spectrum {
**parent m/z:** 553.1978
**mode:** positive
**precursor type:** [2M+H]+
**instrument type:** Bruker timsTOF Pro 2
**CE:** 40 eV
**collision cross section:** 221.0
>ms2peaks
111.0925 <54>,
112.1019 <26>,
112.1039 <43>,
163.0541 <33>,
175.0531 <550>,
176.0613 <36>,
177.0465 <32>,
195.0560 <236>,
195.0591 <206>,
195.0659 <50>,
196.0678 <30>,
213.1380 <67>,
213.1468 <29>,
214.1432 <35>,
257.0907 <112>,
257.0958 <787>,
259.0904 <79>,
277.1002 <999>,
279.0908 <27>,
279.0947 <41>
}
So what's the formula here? C11H17FN2O3S
Which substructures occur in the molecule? secondary amine, sulfonamide, furan
Predicted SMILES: Cc1ccc(S(=O)(=O)N2CCNCC(C)(F)C2)o1
